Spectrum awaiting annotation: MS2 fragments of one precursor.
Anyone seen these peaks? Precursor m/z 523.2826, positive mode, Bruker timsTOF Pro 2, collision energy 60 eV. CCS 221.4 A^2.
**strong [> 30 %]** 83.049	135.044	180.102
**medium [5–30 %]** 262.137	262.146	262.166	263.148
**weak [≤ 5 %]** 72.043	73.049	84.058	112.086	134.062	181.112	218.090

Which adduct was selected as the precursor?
[2M+H]+
Chemical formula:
C15H19NO3
Compound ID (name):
5-(dimethylcarbamoyl)-2-methylphenyl 2-methylcyclopropane-1-carboxylate
Assigned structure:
C(=O)(c1ccc(C)c(OC(=O)C2CC2C)c1)N(C)C
